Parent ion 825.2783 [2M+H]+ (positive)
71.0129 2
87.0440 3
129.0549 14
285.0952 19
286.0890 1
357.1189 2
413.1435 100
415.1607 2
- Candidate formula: C18H19F3N4O4
- Assign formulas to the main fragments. 413.1435 C18H20F3N4O4+, 129.0549 C6H9O3+, 87.0440 C4H7O2+
- SMILES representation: O=C(CC1OCCCO1)N1CCC(c2nc(-c3ccccn3)no2)(C(F)(F)F)C1
- MS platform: Bruker timsTOF Pro 2
- CE: 40 eV
- CCS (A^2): 262.4
